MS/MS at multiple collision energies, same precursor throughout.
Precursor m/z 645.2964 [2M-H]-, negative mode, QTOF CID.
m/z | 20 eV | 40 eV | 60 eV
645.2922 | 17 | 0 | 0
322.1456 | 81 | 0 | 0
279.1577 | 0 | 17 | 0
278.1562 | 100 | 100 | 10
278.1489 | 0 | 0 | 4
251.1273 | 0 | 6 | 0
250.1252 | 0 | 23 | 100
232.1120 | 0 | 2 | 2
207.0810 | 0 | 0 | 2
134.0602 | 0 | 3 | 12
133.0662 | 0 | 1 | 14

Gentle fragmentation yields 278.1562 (C19H20NO-) as the main ion, while stronger fragmentation makes 250.1252 (C17H16NO-) the main ion.
{"formula": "C20H21NO3", "smiles": "Cc1ccccc1C1(NC(=O)c2cccc(CC(=O)O)c2)CCC1"}
